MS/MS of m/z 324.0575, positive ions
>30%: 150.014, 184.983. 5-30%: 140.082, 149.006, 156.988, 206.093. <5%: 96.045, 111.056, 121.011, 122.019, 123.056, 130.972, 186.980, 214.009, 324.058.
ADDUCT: [M+H]+
CANDIDATE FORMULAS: C14H14ClN3O2S (+2.2 ppm), C11H12ClF6NO (-2.9 ppm), C12H19ClNO3PS (-3.0 ppm), C8H14Cl2F3N5O (-7.8 ppm); 87 CHNOPSFCl formulas within 10 ppm
FORMULA: C14H14ClN3O2S
PRECURSOR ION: C14H15ClN3O2S+
GROUPS: amide; thiophene; aryl chloride
SMILES: O=C(NCc1nc(C2CC2)no1)C1CC1c1ccc(Cl)s1
NAME: (1R,2R)-2-(5-chlorothiophen-2-yl)-N-[(3-cyclopropyl-1,2,4-oxadiazol-5-yl)methyl]cyclopropane-1-carboxamide
INSTRUMENT: Bruker timsTOF Pro 2
COLLISION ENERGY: 20 eV
CCS: 181.2
